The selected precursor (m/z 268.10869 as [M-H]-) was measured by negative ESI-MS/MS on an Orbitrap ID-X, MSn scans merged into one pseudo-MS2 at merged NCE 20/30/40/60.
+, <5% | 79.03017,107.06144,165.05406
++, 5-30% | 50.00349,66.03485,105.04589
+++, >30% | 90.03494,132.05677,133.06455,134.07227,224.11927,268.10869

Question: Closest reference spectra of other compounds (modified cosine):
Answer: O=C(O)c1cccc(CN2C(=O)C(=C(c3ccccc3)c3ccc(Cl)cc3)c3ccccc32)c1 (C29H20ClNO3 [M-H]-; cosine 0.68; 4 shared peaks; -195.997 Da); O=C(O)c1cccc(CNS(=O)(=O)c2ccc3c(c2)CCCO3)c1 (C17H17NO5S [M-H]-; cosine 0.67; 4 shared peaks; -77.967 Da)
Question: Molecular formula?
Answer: C15H15N3O2
Question: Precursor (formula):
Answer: C15H14N3O2-
Question: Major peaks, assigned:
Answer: 224.11927 C14H14N3-; 132.05677 C7H6N3-; 90.03494 C6H4N-
Question: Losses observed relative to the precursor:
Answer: CO2 (carbon dioxide) to 224.11927
Question: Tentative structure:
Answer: O=C(O)c1cccc(CNc2ncnc3c2CCC3)c1
